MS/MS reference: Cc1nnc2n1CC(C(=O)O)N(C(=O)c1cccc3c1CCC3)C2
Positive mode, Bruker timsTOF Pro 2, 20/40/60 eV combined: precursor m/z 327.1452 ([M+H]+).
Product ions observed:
<mz>145.066 117.071 115.055 327.146 91.055 283.156 309.135</mz>
<intensity>1.000 0.412 0.315 0.280 0.111 0.040 0.024</intensity>
<assignment>"C10H9O+" "C9H9+" "C9H7+" "C17H19N4O3+" "C7H7+" "C16H19N4O+" "C17H17N4O2+"</assignment>
